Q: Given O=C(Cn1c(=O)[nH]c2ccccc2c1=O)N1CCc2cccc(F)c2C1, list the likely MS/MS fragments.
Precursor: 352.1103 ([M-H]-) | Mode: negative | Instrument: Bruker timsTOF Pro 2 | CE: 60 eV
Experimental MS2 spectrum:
peaks = [(157.041,100,"C9H5N2O-"),(156.033,20,"C9H4N2O-"),(145.041,8,"C8H5N2O-"),(102.035,6,"C7H4N-"),(161.035,5,"C8H5N2O2-"),(118.030,5),(95.030,4,"C6H4F-"),(257.042,4),(130.067,3)]
